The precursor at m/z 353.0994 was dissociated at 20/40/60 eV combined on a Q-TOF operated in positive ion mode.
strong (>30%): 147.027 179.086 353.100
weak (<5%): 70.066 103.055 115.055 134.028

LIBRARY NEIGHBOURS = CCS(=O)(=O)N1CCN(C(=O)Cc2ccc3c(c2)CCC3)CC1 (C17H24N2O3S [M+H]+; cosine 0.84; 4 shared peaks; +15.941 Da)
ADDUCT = [M+H]+
NEUTRAL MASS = 352.0915
FORMULA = C16H20N2O3S2
FRAGMENTS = 147.027 C9H7S+
DIAGNOSTIC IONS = 70.066 = pyrrolinium (proline/pyrrolidine immonium)
SMILES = CCNS(=O)(=O)C1CCN(C(=O)Cc2csc3ccccc23)C1
